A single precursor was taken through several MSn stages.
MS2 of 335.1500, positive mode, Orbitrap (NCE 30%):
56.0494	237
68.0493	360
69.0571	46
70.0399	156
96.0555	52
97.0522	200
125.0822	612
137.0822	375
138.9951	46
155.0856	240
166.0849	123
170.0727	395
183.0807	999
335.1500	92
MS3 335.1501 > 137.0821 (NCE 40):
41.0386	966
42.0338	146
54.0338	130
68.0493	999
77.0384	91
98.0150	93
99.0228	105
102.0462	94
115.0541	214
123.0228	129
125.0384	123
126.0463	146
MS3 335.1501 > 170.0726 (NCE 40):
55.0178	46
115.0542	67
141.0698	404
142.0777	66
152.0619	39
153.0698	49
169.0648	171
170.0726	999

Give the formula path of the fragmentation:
C19H19N4O2+ -(C13H10O2)-> C6H9N4+
C19H19N4O2+ -(C7H9N4O)-> C12H10O+
{"adduct": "[M+H]+", "formula": "C19H18N4O2", "smiles": "C1(n2nccn2)CN(C(=O)COc2ccc(-c3ccccc3)cc2)C1"}
